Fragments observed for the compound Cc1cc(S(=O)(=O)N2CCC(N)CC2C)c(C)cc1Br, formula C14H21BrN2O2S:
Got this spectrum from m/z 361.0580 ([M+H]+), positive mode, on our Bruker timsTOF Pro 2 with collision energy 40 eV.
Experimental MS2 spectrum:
s [30-100%]:
182.9809 [C8H8Br+]
m [5-30%]:
104.0625 [C8H8+] 210.9871 246.9422 [C8H8BrO2S+]
w [0-5%]:
103.0549 [C8H7+]
Collision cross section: 176.9
